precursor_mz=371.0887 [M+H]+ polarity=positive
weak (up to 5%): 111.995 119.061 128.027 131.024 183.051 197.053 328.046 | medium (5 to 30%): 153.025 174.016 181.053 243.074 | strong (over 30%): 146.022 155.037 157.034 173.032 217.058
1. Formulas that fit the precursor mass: C16H14ClF3N4O (+1.6 ppm), C17H23O3PS2 (-3.2 ppm), C15H19Cl2F3N2O (-3.3 ppm); 162 CHNOPSFCl formulas within 10 ppm
2. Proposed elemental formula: C16H14ClF3N4O
3. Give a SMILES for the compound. c1ccc(Cl)c(N2CCN(C(=O)c3ncccc3C(F)(F)F)CC2)n1
4. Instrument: Bruker timsTOF Pro 2
5. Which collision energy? 40 eV
6. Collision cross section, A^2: 170.8
